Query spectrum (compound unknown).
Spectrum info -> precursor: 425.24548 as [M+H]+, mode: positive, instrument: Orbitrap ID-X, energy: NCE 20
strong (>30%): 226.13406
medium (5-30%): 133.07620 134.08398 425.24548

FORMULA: C26H28N6
SMILES: c1ccc(CN(CCN(Cc2ccccn2)Cc2ccccn2)Cc2ccccn2)nc1
NAME: TPEN
